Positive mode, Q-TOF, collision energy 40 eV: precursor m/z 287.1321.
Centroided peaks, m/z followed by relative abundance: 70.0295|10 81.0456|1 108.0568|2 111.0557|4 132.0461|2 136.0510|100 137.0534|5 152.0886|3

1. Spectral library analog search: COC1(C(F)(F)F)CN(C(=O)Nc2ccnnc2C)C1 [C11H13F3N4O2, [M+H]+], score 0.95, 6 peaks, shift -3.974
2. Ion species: [M+H]+
3. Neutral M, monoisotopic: 286.1241
4. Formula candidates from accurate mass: C12H16F2N4O2 (+2.4 ppm), C11H21ClF2N2O2 (-4.0 ppm), C15H15FN4O (+6.4 ppm), C7H19FN6O3S (+8.7 ppm); 26 CHNOPSFCl formulas within 10 ppm
5. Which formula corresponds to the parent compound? C12H16F2N4O2
6. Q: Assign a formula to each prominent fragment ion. 152.0886 C6H12F2NO+; 136.0510 C6H6N3O+; 111.0557 C5H7N2O+; 70.0295 C3H4NO+
7. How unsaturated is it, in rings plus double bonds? 6
8. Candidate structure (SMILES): Cc1nnccc1NC(=O)N1CCOCC1CC(F)F
